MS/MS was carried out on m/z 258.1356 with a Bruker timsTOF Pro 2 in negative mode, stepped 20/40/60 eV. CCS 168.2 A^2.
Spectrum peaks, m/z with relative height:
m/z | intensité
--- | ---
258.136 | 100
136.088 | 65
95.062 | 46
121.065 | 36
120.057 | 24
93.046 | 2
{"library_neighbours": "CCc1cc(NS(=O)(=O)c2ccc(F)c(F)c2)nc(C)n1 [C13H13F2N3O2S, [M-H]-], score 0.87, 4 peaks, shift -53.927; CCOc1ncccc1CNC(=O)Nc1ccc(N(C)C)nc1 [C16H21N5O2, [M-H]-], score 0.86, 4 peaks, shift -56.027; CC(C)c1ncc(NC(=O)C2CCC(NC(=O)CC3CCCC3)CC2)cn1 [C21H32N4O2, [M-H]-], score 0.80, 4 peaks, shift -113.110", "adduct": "[M-H]-", "candidate_formulas": "C13H17N5O (-1.7 ppm), C11H22N3O2P (-8.1 ppm), C13H22FNOS (+8.7 ppm), C12H22ClN3O (-8.7 ppm); 8 CHNOPSFCl formulas within 10 ppm", "formula": "C13H17N5O", "smiles": "Cc1c(C(=O)Nc2cnc(C(C)C)nc2)cnn1C"}
